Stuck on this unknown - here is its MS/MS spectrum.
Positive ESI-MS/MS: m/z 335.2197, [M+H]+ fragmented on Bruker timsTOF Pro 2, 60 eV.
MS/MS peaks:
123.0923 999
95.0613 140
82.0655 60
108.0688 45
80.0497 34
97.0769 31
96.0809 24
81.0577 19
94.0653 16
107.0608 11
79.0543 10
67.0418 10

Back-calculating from [M+H]+, 335.2197 - 1.0073 yields a neutral mass of 334.2124 Da.
Accurate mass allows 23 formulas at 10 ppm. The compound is C16H26N6O2 (+2.1 ppm, 7 rings plus double bonds).
Reading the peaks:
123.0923 C7H11N2+, loss of C9H16N4O2
108.0688 C6H8N2+, loss of C10H19N4O2
97.0769 C5H9N2+, loss of C11H18N4O2
95.0613 C5H7N2+, loss of C11H20N4O2
82.0655 C5H8N+, loss of C11H19N5O2
80.0497 C5H6N+, loss of C11H21N5O2
What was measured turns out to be CCc1nn(C)cc1CN1CC(OC)CC1c1n[nH]c(=O)n1CC, i.e. C16H26N6O2.
